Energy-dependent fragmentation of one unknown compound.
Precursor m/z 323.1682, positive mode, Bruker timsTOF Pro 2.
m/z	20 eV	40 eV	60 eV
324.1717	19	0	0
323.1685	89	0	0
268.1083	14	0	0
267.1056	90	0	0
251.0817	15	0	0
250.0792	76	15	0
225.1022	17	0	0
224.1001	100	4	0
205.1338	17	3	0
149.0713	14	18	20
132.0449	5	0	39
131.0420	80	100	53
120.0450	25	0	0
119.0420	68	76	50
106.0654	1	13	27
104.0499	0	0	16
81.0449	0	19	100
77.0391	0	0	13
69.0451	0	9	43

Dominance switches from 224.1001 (C11H12F2N3+) to 81.0449 (C4H5N2+) across the collision energy range.
1. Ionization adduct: [M+H]+
2. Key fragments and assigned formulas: 267.1056 C12H13F2N4O+, 250.0792 C12H10F2N3O+, 224.1001 C11H12F2N3+, 205.1338 C12H17N2O+, 149.0713 C8H9N2O+, 132.0449 C8H6NO+, 131.0420 C5H5F2N2+, 119.0420 C4H5F2N2+
3. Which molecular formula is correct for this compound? C16H20F2N4O
4. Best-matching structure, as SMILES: CC(C)(C)NC(=O)c1ccc(NCc2nccn2C(F)F)cc1
